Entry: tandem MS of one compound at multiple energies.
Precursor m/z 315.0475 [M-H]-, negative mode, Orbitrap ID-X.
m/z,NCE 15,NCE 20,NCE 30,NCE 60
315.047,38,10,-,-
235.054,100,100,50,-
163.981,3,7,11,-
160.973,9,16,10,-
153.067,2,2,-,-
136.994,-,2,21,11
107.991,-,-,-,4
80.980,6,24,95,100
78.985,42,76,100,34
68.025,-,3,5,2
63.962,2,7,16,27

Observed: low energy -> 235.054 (C11H11N2O2S-) base peak; high energy -> 80.980 (C4HS-) base peak.
Main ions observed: 235.054 C11H11N2O2S-, 163.981 C7H2NO2S-, 160.973 C5H5O2S2-, 136.994 C6H3NOS-, 80.980 C4HS-, 78.985 CH3O2S-, 63.962 O2S-
Which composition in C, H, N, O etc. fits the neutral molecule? C12H16N2O4S2
Translate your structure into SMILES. CS(=O)(=O)c1cc(C(=O)NCC(=O)N2CCCC2)cs1
